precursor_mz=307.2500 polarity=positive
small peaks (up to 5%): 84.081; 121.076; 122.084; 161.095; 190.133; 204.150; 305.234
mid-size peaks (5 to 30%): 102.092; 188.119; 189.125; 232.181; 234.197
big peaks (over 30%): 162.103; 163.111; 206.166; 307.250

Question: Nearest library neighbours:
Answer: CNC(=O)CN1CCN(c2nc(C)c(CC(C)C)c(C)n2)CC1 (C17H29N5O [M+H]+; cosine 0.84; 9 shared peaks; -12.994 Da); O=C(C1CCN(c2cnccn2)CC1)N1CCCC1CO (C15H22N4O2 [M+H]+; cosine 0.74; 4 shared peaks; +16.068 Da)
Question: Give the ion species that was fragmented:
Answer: [M+H]+
Question: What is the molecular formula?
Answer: C17H30N4O
Question: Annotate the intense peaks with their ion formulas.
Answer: 232.181 C14H22N3+, 206.166 C12H20N3+, 188.119 C11H14N3+, 162.103 C9H12N3+, 102.092 C5H12NO+
Question: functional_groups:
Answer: alcohol; tertiary amine; piperazine; pyrimidine
Question: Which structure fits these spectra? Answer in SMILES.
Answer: Cc1nc(N2CCN(CCCO)CC2)nc(C)c1CC(C)C
Question: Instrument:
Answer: Bruker timsTOF Pro 2
Question: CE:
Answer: 20/40/60 eV combined
Question: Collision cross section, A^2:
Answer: 184.3
